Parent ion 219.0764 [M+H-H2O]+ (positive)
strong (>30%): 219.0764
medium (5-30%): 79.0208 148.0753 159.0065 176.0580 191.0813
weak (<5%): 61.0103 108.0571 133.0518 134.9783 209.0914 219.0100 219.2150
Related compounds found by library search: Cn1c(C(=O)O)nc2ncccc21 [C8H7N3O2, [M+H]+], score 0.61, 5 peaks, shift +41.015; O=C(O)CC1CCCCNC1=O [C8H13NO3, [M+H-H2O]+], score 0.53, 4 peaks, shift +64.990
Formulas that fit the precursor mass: C11H12N2O4 (-0.1 ppm), C11H18ClFS (-2.1 ppm), C8H13FN2O5 (-4.9 ppm); 5 CHNOPSFCl formulas within 5 ppm
Which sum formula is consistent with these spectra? C11H12N2O4
MS2 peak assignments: 191.0813 C10H11N2O2+, 176.0580 C9H8N2O2+, 148.0753 C9H10NO+
Enter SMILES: COc1ccc(C(=O)O)cc1N1CCNC1=O
Which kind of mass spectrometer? Orbitrap ID-X
Energy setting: NCE 20
